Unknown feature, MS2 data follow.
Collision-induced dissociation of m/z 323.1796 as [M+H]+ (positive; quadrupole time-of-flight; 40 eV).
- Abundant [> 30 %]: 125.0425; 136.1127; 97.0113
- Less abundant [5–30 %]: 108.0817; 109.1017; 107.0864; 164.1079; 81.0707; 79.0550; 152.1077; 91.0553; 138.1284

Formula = C17H26N2O2S
Smiles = CC(Cc1cccs1)NC(=O)C1(C2(O)CCNCC2)CCC1
